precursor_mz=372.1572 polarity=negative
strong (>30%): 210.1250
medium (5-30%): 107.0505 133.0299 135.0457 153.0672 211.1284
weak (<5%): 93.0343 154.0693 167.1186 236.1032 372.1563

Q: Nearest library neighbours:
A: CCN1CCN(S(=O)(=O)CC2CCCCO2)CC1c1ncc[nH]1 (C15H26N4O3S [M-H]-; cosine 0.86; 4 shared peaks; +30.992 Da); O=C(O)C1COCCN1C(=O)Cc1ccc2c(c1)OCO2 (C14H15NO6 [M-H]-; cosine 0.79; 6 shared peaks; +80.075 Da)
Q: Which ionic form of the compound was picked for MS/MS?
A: [M-H]-
Q: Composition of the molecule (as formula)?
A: C19H23N3O5
Q: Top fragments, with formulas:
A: 210.1250 C10H16N3O2-, 153.0672 C7H9N2O2-, 107.0505 C7H7O-
Q: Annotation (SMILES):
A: C1(=O)NC2(CCCC2)C(=O)N1CCCNC(=O)Cc1ccc2c(c1)OCO2
Q: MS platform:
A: Bruker timsTOF Pro 2
Q: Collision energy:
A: 40 eV
Q: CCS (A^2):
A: 191.9
